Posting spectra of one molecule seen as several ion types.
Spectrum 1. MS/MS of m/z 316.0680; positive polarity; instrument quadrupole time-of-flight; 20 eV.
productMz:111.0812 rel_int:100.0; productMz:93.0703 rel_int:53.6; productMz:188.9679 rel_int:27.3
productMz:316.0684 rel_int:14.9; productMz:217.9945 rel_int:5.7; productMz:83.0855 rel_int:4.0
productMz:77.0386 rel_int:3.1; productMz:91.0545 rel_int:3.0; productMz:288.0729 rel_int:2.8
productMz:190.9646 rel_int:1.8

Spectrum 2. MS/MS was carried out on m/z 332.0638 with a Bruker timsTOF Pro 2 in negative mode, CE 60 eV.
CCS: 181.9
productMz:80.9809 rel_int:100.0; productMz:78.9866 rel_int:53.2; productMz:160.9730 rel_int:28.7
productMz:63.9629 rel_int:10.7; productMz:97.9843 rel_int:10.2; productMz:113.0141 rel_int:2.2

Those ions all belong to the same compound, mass 333.0713 from 316.0680 as [M+H-H2O]+; 333.0711 from 332.0638 as [M-H]-.
Write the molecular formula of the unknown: C13H19NO5S2. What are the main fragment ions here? from the [M-H]- precursor, 160.9730 C5H5O2S2-; 80.9809 C4HS-; 78.9866 CH3O2S-; 63.9629 O2S-. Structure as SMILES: C(=O)(NCC(CC(C)C)C(=O)O)c1ccc(S(C)(=O)=O)s1.
